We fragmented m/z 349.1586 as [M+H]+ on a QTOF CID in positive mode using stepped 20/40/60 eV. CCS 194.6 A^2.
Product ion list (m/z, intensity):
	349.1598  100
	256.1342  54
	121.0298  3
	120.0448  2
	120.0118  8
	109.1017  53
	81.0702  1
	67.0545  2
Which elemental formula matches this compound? C18H24N2O3S
Name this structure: N-(4-{[dimethyl(oxo)-lambda6-sulfanylidene]carbamoyl}phenyl)-2-methylbicyclo[2.2.1]heptane-2-carboxamide
Inferred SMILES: CC1(C(=O)Nc2ccc(C(=O)N=S(C)(C)=O)cc2)CC2CCC1C2
